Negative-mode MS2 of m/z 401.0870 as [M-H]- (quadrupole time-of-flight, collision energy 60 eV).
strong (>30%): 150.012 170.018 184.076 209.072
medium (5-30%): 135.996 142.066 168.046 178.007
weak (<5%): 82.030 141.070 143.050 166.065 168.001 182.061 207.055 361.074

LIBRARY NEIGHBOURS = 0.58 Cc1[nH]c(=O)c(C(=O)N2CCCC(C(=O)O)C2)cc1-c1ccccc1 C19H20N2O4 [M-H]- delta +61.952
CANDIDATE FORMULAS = C21H17ClF2N2O2 (-1.0 ppm), C22H15FN4OS (-1.9 ppm), C9H20ClF4N6O3P (-4.1 ppm), C8H19ClF4N8O2S (-8.3 ppm), C20H11F5N4 (+9.7 ppm); 216 CHNOPSFCl formulas within 10 ppm
FORMULA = C21H17ClF2N2O2
PRECURSOR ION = C21H16ClF2N2O2-
SMILES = c1(-c2ccccc2)cc(C(=O)NCC(F)(F)c2ccc(Cl)cc2)c(=O)[nH]c1C
